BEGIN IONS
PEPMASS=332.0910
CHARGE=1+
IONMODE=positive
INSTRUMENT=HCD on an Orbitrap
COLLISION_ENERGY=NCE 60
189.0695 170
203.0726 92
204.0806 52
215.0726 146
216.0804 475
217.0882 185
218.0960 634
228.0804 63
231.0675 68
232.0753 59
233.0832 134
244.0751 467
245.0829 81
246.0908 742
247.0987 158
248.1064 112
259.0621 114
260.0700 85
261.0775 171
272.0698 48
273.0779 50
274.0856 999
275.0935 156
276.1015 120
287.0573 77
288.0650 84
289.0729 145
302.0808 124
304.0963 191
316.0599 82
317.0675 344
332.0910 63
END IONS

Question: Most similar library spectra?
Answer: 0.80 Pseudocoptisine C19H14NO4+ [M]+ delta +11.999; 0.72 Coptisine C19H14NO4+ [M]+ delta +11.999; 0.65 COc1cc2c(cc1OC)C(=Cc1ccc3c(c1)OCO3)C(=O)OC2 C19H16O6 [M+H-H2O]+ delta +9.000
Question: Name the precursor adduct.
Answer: [M]+
Question: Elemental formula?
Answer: C20H14NO4+
Question: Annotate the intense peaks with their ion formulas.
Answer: 317.0675 C19H11NO4+; 304.0963 C19H14NO3+; 275.0935 C18H13NO2+; 274.0856 C18H12NO2+; 261.0775 C17H11NO2+; 247.0987 C17H13NO+; 246.0908 C17H12NO+; 244.0751 C17H10NO+
Question: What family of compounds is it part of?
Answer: Benzophenanthridine alkaloids / Quaternary benzophenanthridine alkaloids
Question: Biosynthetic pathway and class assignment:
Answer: Alkaloids / Tyrosine alkaloids / Isoquinoline alkaloids
Question: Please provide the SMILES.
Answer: C[n+]1cc2c3c(ccc2c2ccc4cc5c(cc4c21)OCO5)OCO3
Question: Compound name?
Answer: Sanguinarine
Question: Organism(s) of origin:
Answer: Chelidonium majus, Sanguinaria canadensis, Papaver somniferum and others
